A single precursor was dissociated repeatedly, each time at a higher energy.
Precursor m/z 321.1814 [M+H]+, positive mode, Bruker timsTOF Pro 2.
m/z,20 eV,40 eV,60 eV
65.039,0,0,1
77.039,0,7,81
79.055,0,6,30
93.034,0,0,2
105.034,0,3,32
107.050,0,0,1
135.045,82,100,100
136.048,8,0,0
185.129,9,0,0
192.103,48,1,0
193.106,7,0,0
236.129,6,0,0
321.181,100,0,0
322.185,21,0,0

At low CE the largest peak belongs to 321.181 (C17H25N2O4+); by high CE, 135.045 (C8H7O2+) is largest.
Question: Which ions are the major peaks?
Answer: 192.103 C11H14NO2+, 135.045 C8H7O2+, 105.034 C7H5O+, 79.055 C6H7+, 77.039 C6H5+
Question: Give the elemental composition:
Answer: C17H24N2O4
Question: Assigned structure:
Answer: N(CC)(CC(=O)NCC1CCCO1)Cc1cccc2c1OCO2
Question: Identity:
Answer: 2-{[(1,3-dioxaindan-4-yl)methyl](ethyl)amino}-N-[(oxolan-2-yl)methyl]acetamide
